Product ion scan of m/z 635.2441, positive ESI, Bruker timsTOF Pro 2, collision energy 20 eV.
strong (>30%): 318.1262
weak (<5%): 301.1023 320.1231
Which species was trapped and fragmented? [2M+H]+. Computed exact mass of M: 317.1176. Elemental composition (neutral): C16H16FN3O3.
